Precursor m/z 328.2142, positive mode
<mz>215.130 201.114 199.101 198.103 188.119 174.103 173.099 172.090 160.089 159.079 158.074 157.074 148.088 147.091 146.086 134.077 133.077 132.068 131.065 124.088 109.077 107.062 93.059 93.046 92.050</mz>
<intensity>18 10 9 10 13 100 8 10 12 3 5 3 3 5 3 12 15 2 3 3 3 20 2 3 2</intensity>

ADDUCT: [M+H]+
CANDIDATE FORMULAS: C18H25N5O (+3.1 ppm), C14H30FNO6 (+3.7 ppm), C18H33NS2 (+4.5 ppm); 16 CHNOPSFCl formulas within 10 ppm
FORMULA: C18H25N5O
SMILES: C=C(CC)CNC(=O)Cc1c(C)nn(-c2nc(C)cc(C)n2)c1C
INSTRUMENT: Bruker timsTOF Pro 2
COLLISION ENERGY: 60 eV
CCS: 189.1
